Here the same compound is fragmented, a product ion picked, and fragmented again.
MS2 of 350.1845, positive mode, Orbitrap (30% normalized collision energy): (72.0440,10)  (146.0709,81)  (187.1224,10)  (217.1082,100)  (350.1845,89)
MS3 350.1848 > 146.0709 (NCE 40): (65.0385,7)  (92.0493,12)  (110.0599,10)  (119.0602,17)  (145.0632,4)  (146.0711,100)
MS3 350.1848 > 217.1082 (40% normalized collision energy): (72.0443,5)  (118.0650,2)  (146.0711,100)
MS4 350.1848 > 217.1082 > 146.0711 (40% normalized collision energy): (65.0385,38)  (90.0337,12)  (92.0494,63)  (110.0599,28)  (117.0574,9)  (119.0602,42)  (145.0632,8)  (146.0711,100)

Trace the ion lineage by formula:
C19H25N3NaO2+ -(C11H17NaO2)-> C8H8N3+
- Determine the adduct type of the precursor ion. [M+Na]+
- Identify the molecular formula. C19H25N3O2
- Elucidated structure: COCc1c(C(=O)N2CC(C)CC(C)C2)cnn1-c1ccccc1
